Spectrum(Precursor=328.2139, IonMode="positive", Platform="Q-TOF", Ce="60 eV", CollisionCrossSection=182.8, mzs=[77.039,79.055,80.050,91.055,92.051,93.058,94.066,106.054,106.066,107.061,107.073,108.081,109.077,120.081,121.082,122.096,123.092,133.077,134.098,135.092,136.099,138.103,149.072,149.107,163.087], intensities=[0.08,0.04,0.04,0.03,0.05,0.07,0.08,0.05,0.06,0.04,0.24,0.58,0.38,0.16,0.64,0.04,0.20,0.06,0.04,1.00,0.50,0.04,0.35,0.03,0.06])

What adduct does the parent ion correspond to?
[M+H]+
Determine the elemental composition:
C18H25N5O
Q: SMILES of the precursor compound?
Cc1cc(CNC(=O)C2CNCC2c2cnn(C)c2C)cc(C)n1
